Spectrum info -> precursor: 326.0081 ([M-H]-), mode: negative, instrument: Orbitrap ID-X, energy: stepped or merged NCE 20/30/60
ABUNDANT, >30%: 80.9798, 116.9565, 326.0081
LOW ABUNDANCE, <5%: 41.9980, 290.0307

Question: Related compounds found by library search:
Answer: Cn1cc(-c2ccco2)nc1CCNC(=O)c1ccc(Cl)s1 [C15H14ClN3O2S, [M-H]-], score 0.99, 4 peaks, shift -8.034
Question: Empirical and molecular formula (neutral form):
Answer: C14H14ClNO2S2
Question: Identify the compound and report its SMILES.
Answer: O=C(NC1(c2cccs2)CCOCC1)c1ccc(Cl)s1
